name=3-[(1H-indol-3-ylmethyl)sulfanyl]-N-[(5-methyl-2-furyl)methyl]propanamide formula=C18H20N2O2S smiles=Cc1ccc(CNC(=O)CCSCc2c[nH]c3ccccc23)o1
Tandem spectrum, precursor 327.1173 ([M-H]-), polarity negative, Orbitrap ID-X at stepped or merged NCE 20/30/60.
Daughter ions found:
58.0296 : 7 "C2H4NO-"
84.0454 : 4 "C4H6NO-"
93.0345 : 5 "C6H5O-"
110.0610 : 9 "C6H8NO-"
152.0714 : 5 "C8H10NO2-"
164.0710 : 2 "C9H10NO2-"
198.0592 : 100 "C9H12NO2S-"
